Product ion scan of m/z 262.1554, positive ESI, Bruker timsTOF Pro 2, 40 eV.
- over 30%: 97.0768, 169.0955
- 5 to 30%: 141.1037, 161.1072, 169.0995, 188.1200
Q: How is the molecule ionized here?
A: [M+H-CH3OH]+
Q: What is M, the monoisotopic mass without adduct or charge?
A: 293.1739
Q: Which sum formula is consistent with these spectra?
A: C15H23N3O3
Q: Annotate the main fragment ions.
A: 188.1200 C11H14N3+, 169.0955 C8H13N2O2+, 161.1072 C10H13N2+, 141.1037 C7H13N2O+, 97.0768 C5H9N2+
Q: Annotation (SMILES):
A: COC(OC)C(=O)N1CCN(CCc2ccncc2)CC1
